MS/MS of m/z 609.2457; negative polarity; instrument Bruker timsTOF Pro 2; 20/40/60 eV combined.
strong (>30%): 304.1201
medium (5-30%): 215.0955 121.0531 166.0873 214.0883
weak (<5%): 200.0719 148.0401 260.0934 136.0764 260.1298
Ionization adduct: [2M-H]-
Based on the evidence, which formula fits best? C16H19NO5
Major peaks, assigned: 304.1201 C16H18NO5-; 215.0955 C13H13NO2-; 121.0531 C7H7NO-
What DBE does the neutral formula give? 8
Report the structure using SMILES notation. Cc1cc(NC(=O)C23CC(C(=O)O)(C2)C3)ccc1OCCO
